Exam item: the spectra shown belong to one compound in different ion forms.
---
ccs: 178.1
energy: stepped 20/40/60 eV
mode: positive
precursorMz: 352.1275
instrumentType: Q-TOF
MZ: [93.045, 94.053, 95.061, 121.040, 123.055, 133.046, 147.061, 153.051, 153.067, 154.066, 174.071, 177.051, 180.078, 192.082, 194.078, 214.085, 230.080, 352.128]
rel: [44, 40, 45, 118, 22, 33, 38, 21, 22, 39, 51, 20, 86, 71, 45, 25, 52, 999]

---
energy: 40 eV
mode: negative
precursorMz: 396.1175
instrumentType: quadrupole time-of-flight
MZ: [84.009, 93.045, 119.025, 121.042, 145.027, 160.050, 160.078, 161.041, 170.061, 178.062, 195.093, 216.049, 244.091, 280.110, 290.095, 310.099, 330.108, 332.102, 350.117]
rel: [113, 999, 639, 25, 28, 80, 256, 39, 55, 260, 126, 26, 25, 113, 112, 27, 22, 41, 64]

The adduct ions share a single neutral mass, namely 351.1202 from 352.1275 as [M+H]+; 351.1193 from 396.1175 as [M+HCOO]-.
Based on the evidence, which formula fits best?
C17H16F3N3O2
What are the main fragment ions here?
from the [M+H]+ precursor, 230.080 C11H11F3NO+; 192.082 C11H11FNO+; 180.078 C8H10N3O2+; 121.040 C6H5N2O+; 95.061 C5H7N2+
Inferred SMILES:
O=C(Cc1cncnc1)N1CC(O)CC1c1ccccc1C(F)(F)F
